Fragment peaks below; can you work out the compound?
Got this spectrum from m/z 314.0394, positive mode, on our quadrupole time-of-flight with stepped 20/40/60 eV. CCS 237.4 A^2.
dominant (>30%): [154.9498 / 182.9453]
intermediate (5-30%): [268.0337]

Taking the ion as [M+H]+, the neutral mass is 314.0394 - 1.0073 = 313.0321 Da.
Allowing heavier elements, C13H16BrNO3 fits at +2.5 ppm (RDBE 6).
Can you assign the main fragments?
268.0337 C12H15BrNO+, loss of formic acid (or H2O + CO) (CH2O2)
182.9453 C7H4BrO+, loss of C6H13NO2
154.9498 C6H4Br+, loss of C7H13NO3
Structural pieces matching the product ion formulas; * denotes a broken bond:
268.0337 *C(CC(C)C)NC(=O)c1cccc(Br)c1
182.9453 *C(=O)c1cccc(Br)c1
154.9498 *c1cccc(Br)c1
Hence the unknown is CC(C)CC(NC(=O)c1cccc(Br)c1)C(=O)O, corresponding to C13H16BrNO3.
